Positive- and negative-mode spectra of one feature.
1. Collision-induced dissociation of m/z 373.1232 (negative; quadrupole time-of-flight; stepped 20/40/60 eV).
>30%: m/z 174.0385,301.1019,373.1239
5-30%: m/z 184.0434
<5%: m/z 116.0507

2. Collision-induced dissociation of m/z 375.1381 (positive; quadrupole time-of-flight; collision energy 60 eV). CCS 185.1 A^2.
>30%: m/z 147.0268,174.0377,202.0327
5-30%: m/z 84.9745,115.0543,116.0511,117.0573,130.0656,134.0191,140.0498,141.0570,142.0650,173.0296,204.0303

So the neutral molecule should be 374.1305 from 373.1232 as [M-H]-, 374.1308 from 375.1381 as [M+H]+.
formula: C19H22N2O4S
fragments: from the [M+H]+ precursor, 202.0327 C11H8NOS+; 174.0377 C10H8NS+; 173.0296 C10H7NS+; 117.0573 C8H7N+; 116.0511 C8H6N+
smiles: Cc1ccccc1-c1nc(C(=O)N(CCC(=O)O)CC2CCCO2)cs1
